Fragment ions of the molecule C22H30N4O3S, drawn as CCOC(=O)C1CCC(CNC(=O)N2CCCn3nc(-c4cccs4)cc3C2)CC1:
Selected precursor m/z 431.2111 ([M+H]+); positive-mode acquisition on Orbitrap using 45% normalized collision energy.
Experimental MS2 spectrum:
70.065 30
82.028 16
177.048 72
191.064 100
220.091 59
246.070 23
323.189 26
431.211 13
